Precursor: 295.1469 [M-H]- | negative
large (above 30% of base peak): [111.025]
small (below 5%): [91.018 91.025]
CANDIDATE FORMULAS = C15H21FN2O3 (+1.9 ppm), C14H26ClFO3 (-4.3 ppm), C15H24ClF3 (+7.8 ppm), C12H25FN2O3S (-9.5 ppm); 24 CHNOPSFCl formulas within 10 ppm
FORMULA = C15H21FN2O3
FRAGMENTS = 111.025 C6H4FO-; 91.018 C6H3O-
GROUPS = amide, benzene ring, aryl fluoride
SMILES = CCC(CNC(=O)C(C)NC(C)=O)Oc1cccc(F)c1
NAME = 2-acetamido-N-[2-(3-fluorophenoxy)butyl]propanamide
INSTRUMENT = Bruker timsTOF Pro 2
COLLISION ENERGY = 20/40/60 eV combined
CCS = 173.9
